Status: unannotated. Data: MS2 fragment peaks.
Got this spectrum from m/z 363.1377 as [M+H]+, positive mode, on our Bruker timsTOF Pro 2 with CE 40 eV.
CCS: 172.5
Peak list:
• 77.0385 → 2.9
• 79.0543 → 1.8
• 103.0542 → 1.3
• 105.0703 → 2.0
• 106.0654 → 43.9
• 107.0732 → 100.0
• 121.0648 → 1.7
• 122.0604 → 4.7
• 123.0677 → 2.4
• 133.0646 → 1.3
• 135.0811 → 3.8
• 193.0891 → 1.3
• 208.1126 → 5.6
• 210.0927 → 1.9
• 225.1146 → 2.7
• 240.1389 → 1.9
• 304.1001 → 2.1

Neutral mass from [M+H]+: 363.1377 - 1.0073 = 362.1304 Da.
Mass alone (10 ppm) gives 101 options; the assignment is C18H22N2O4S, error +1.1 ppm, RDBE 9.
Fragment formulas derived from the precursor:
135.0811 C9H11O+, loss of C9H12N2O3S
107.0732 C7H9N+, loss of C11H14NO4S
106.0654 C7H8N+, loss of C11H15NO4S
Here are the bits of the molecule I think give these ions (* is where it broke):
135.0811 *CCc1ccc(OC)c(*)c1
107.0732 *N(C)c1ccccc1
106.0654 *N(C)c1ccccc1
In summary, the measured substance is COc1ccc(CCNC(C)=O)cc1S(=O)(=O)N(C)c1ccccc1, of composition C18H22N2O4S.
